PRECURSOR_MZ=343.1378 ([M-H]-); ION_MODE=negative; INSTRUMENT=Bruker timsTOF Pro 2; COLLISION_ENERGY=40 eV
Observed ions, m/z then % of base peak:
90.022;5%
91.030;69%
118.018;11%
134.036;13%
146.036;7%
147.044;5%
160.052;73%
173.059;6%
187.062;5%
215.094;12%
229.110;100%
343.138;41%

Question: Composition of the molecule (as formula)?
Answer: C18H18F2N4O
Question: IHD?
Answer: 11
Question: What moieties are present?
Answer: amide, tertiary amine, nitrile, benzene ring, piperidine, aryl fluoride
Question: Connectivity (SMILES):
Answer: N#Cc1c[nH]c(C(=O)NC2CCCN(Cc3c(F)cccc3F)C2)c1
